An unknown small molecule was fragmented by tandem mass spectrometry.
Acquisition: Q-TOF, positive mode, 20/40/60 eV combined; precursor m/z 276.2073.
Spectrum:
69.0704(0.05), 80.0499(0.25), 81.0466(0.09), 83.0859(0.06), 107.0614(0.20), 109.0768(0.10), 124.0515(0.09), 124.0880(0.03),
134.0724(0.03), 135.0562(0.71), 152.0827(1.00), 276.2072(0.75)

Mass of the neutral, [M+H]+ basis: 276.2073 - 1.0073 = 275.2000 Da
There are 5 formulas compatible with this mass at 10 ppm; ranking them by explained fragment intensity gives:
C16H25N3O +0.9 ppm, 97%
C9H22FN9 +6.6 ppm, 19%
C13H26FN3O2 -3.2 ppm, 7%
m/z 152.0827 fits C16H25N3O (as C7H10N3O+) and rules out C9H22FN9.
Most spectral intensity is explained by C16H25N3O; it sits at +0.9 ppm with RDBE 6.
What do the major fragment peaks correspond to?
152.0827 C7H10N3O+, loss of C9H16
135.0562 C7H7N2O+, loss of C9H19N
109.0768 C6H9N2+, loss of C10H17NO
107.0614 C6H7N2+, loss of C10H19NO
80.0499 C5H6N+, loss of C11H20N2O
Each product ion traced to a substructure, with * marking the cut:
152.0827 *NC(=O)c1c[nH]nc1C1CC1
135.0562 *C(=O)c1c[nH]nc1C1CC1
109.0768 *c1c[nH]nc1C1CC1
107.0614 *c1c[nH]nc1C1CC1
The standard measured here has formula C16H25N3O and structure CCCCC1CCCC1NC(=O)c1c[nH]nc1C1CC1.
